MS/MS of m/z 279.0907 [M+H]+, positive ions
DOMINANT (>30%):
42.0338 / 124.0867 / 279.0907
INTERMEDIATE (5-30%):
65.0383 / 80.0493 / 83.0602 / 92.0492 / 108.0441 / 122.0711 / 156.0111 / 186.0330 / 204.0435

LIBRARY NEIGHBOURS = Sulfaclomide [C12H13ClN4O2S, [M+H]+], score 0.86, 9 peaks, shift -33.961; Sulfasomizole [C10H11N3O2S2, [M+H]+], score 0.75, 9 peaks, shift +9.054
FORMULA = C12H14N4O2S
FRAGMENTS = 186.0330 C6H8N3O2S+; 156.0111 C6H6NO2S+; 124.0867 C6H10N3+; 122.0711 C6H8N3+; 92.0492 C6H6N+
CLASS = Benzenesulfonamides
SMILES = Cc1cc(NS(=O)(=O)c2ccc(N)cc2)nc(C)n1
NAME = Sulfisomidine
INSTRUMENT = Orbitrap ID-X, MSn scans merged into one pseudo-MS2
COLLISION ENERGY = merged NCE 20/30/40/60
